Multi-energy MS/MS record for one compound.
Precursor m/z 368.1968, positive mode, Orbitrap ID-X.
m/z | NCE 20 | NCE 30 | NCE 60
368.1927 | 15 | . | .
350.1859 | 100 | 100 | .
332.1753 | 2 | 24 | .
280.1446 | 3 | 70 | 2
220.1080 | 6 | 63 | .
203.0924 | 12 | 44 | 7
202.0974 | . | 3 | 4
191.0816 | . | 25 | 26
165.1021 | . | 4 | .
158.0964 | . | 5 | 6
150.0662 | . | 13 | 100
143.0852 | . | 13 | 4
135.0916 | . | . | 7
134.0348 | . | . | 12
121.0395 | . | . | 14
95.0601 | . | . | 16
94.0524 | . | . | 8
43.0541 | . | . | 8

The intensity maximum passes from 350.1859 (C21H24N3O2+) at low energy to 150.0662 (C7H8N3O+) at high energy.
1. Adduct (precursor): [M+H]+
2. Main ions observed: 350.1859 C21H24N3O2+; 332.1753 C21H22N3O+; 280.1446 C17H18N3O+; 220.1080 C11H14N3O2+; 191.0816 C10H11N2O2+; 150.0662 C7H8N3O+; 143.0852 C11H11+; 134.0348 C6H4N3O+
3. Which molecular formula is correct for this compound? C21H25N3O3
4. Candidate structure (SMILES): CC(C)C(=O)Nc1cc(C(=O)N2CCC(O)(c3ccccc3)CC2)ccn1
